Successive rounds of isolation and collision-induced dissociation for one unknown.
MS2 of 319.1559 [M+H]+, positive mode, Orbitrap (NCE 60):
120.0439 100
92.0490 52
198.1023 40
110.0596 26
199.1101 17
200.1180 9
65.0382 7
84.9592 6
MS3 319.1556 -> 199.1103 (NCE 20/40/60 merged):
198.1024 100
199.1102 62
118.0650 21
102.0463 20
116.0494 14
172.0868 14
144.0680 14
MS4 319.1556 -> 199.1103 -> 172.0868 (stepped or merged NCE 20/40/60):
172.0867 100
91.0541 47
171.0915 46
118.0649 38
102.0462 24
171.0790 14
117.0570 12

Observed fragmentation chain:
C19H19N4O+ -(C7H6NO)-> C12H13N3+ -(C2H3)-> C10H10N3+
Q: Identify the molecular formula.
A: C19H18N4O
Q: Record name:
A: 2-METHYL-5-{2-PHENYL-5H,6H,7H,8H-IMIDAZO[1,2-A]PYRIMIDINE-8-CARBONYL}PYRIDINE
Q: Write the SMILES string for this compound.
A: Cc1ccc(C(=O)N2CCCn3cc(-c4ccccc4)nc32)cn1
